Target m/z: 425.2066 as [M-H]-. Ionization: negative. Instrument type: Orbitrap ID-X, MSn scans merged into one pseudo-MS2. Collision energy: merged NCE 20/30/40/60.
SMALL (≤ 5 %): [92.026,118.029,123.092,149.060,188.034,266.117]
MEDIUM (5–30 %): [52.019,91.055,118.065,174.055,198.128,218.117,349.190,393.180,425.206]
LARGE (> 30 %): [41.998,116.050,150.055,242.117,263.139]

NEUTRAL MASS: 426.2155
FORMULA: C24H30N2O5
PRECURSOR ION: C24H29N2O5-
FRAGMENTS: 150.055 C8H8NO2-, 116.050 C8H6N-, 41.998 CNO-
DIAGNOSTIC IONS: 41.998 = cyanate
SMILES: COC(=O)C(Cc1ccccc1)NC(=O)C(CC(C)C)NC(=O)c1ccc(OC)cc1
